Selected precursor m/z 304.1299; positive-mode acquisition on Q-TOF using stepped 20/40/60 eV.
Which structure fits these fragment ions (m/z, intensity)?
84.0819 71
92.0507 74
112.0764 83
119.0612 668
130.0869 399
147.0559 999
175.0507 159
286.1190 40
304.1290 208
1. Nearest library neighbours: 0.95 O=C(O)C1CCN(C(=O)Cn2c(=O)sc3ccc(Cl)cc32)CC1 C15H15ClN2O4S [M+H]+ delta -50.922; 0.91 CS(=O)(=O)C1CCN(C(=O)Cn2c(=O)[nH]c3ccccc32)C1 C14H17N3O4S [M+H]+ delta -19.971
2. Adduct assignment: [M+H]+
3. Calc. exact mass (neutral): 303.1219
4. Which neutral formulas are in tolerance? C15H17N3O4 (+2.4 ppm), C13H22FN3S2 (-4.3 ppm), C10H18ClN7O2 (+5.2 ppm), C16H18FN3S (+6.9 ppm), C10H15F2N7O2 (-9.6 ppm); 36 CHNOPSFCl formulas within 10 ppm
5. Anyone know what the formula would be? C15H17N3O4
6. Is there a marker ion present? 84.0819 = tetrahydropyridinium (piperidine type)
7. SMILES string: O=C(O)C1CCCN(C(=O)Cn2c(=O)[nH]c3ccccc32)C1
8. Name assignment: 1-[2-(2-oxo-2,3-dihydro-1H-1,3-benzodiazol-1-yl)acetyl]piperidine-3-carboxylic acid
